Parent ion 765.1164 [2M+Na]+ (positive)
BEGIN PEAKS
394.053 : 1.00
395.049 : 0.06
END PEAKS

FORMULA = C16H15F2NO5S
PRECURSOR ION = C32H30F4N2NaO10S2+
INSTRUMENT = Bruker timsTOF Pro 2
COLLISION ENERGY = 20/40/60 eV combined
CCS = 252.2
